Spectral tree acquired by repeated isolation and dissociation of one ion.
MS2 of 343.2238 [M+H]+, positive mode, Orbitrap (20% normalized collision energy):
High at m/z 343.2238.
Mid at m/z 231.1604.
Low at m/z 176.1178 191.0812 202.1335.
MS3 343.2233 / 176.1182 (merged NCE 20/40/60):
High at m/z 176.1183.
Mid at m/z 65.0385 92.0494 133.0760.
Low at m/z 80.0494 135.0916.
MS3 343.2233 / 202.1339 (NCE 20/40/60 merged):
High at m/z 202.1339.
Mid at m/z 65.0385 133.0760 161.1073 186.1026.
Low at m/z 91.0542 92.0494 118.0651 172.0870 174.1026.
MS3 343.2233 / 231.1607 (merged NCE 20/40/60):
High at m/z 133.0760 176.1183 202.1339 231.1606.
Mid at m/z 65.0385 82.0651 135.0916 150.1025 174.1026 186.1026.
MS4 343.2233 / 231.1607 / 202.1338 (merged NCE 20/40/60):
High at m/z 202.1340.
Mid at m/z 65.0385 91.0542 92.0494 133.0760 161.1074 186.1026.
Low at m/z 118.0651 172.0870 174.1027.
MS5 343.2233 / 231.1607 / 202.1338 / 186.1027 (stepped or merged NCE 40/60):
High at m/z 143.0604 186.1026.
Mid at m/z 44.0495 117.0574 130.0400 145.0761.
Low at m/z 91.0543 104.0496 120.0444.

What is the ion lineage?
C18H27N6O+, minus C8H13N3O gives C10H14N3+
C18H27N6O+, minus C6H11N3O gives C12H16N3+
C18H27N6O+, minus C5H8N2O gives C13H19N4+, minus CH3N gives C12H16N3+, minus CH4 gives C11H12N3+
1. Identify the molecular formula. C18H26N6O
2. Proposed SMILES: Cc1nc2c(c(N3CCN(Cc4nc(C(C)C)no4)CC3)n1)CCC2
